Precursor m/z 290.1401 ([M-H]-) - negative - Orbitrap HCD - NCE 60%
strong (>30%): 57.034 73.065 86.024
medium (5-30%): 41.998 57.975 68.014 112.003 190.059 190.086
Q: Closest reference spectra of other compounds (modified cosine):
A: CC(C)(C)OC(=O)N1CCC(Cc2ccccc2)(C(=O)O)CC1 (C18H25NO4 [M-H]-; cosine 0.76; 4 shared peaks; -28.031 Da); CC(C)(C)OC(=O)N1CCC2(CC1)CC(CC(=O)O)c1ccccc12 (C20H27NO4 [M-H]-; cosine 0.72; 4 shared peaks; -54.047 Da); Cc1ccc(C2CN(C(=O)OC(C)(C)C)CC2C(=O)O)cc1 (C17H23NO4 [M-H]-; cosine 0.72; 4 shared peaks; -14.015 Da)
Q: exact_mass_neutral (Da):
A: 291.1471
Q: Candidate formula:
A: C16H21NO4
Q: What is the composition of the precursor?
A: C16H20NO4-
Q: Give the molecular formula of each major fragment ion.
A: 86.024 C3H4NO2-; 73.065 C4H9O-; 68.014 C3H2NO-; 57.034 C3H5O-; 41.998 CNO-
Q: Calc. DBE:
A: 7
Q: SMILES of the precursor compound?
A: CC(C)(C)OC(=O)N1CC(c2ccccc2)CC1C(=O)O
